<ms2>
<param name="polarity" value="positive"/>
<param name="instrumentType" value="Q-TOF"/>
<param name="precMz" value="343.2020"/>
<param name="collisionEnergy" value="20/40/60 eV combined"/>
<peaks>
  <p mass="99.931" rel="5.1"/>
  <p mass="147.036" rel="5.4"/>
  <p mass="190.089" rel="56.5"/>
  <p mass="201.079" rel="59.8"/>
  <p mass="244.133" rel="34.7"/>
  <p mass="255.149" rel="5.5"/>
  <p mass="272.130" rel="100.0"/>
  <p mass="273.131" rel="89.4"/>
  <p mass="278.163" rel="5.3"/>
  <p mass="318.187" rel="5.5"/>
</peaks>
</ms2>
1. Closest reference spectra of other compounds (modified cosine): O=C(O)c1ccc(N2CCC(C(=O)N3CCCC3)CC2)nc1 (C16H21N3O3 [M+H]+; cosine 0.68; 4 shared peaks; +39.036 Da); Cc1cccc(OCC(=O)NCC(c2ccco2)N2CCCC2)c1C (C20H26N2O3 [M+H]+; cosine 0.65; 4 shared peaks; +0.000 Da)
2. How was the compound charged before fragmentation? [M+H]+
3. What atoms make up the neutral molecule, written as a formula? C20H26N2O3
4. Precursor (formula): C20H27N2O3+
5. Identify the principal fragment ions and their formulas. 272.130 C16H18NO3+; 255.149 C16H19N2O+; 244.133 C15H18NO2+; 201.079 C12H11NO2+
6. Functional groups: amide, benzene ring, pyrrolidine
7. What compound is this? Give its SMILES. O=C(C1Cc2ccccc2CN1C(=O)COCC1CC1)N1CCCC1
8. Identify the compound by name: 2-(cyclopropylmethoxy)-1-[3-(pyrrolidine-1-carbonyl)-1,2,3,4-tetrahydroisoquinolin-2-yl]ethan-1-one
